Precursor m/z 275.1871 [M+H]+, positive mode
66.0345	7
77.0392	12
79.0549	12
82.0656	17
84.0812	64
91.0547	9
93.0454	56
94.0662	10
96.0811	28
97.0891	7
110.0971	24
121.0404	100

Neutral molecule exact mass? 274.1794
Formula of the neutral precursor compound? C15H22N4O
Report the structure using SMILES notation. Cc1ncncc1C(=O)N1CCCC1C1CCCN1C
Instrument: Bruker timsTOF Pro 2
Collision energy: 60 eV
CCS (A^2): 164.0
